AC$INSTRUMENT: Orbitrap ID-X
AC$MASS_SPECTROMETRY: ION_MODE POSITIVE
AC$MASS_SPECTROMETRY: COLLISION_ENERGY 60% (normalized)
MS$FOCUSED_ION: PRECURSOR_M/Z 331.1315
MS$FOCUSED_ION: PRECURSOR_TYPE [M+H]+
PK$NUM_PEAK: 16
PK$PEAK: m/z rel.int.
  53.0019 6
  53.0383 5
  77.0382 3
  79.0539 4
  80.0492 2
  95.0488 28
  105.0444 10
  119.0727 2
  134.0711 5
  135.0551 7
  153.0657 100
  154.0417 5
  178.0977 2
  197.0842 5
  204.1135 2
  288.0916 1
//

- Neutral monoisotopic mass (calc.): 330.1247
- For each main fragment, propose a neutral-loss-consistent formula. 135.0551 C7H7N2O+, 105.0444 C6H5N2+, 53.0019 C3HO+
- Any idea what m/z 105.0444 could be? C6H5N2+
- Which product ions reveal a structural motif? 77.0382 = phenyl
- Elemental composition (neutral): C17H19ClN4O
- Rings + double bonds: 10
- Can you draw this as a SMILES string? O=C(c1cc(C2CC2)[nH]n1)N1CCN(c2ccc(Cl)cc2)CC1
- Name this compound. 1-(4-CHLOROPHENYL)-4-(3-CYCLOPROPYL-1H-PYRAZOLE-5-CARBONYL)PIPERAZINE
